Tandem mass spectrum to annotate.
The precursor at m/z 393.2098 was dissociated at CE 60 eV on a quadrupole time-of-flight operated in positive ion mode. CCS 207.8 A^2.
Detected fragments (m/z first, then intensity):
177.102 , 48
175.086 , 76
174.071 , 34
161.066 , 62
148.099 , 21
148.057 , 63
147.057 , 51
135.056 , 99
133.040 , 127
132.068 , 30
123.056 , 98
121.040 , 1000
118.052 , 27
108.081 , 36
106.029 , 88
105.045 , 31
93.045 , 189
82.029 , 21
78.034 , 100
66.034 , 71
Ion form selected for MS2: [M+H]+. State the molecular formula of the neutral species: C23H25FN4O. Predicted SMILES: O=C(c1ccc(NCC2CC2)nc1)N1CCC(c2c[nH]c3cc(F)ccc23)CC1.
